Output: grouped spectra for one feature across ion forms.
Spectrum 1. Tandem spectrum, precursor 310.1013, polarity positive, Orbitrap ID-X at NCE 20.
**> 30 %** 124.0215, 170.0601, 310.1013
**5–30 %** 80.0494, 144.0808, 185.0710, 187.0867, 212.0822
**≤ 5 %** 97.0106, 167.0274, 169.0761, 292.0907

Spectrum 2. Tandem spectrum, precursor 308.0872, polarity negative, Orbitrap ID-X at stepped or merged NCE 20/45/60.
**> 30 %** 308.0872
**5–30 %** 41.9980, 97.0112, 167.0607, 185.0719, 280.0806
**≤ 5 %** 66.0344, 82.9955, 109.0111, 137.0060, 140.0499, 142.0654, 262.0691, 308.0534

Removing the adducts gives 309.0940 from 310.1013 as [M+H]+, 309.0945 from 308.0872 as [M-H]-.
formula: C17H15N3OS
fragments: from the [M-H]- precursor, 185.0719 C11H9N2O-, 167.0607 C11H7N2-, 142.0654 C10H8N-, 97.0112 C5H5S-, 41.9980 CNO-
smiles: Cc1ccsc1C=NNC(=O)c1ccc(-n2cccc2)cc1
